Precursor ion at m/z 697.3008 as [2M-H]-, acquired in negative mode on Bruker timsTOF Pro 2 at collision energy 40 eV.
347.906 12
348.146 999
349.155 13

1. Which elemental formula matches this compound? C19H19N5O2
2. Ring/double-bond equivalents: 13
